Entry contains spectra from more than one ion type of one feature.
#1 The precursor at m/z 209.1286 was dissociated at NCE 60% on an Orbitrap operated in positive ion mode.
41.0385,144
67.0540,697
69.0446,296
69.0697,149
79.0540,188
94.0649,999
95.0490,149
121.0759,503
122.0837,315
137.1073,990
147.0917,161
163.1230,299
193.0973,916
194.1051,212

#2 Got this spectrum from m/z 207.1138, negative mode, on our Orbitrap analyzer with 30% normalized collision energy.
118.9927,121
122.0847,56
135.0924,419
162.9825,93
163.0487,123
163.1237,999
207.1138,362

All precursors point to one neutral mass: 208.1213 from 209.1286 as [M+H]+, 208.1211 from 207.1138 as [M-H]-.
Determine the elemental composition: C11H16N2O2. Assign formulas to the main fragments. from the [M-H]- precursor, 163.1237 C10H15N2-; 135.0924 C8H11N2-; 122.0847 C7H10N2-. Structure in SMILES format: CC(C)c1nc2c([nH]1)CC(C(=O)O)CC2.
